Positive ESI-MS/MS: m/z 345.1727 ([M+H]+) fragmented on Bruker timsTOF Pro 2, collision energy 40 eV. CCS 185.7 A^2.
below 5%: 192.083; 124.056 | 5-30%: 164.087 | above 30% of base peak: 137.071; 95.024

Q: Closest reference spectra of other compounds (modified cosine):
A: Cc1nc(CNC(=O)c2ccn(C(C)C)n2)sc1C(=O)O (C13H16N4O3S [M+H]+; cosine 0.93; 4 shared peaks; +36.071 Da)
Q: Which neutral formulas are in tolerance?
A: C12H29ClN4O3S (+1.6 ppm), C18H21FN4O2 (+1.7 ppm), C17H25FO6 (+5.5 ppm), C14H30Cl2N2O3 (+6.0 ppm); 54 CHNOPSFCl formulas within 10 ppm
Q: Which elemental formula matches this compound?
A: C18H21FN4O2
Q: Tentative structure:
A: CC(C)n1cc(C(=O)NC2CCCN(c3ccccc3F)C2=O)cn1
Q: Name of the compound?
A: N-[1-(2-fluorophenyl)-2-oxopiperidin-3-yl]-1-(propan-2-yl)-1H-pyrazole-4-carboxamide
